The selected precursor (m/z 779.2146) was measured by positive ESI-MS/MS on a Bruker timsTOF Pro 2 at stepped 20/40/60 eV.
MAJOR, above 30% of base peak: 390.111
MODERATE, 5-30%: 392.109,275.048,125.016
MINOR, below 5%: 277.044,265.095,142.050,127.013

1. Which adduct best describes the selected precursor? [2M+H]+
2. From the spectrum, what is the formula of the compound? C20H20ClNO5
3. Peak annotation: 390.111 C20H21ClNO5+; 275.048 C15H12ClO3+; 125.016 C7H6Cl+
4. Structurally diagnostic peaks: 125.016 = chlorobenzyl
5. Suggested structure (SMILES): COc1cc(C(=O)N2CCC(C(=O)O)C2)ccc1OCc1ccc(Cl)cc1
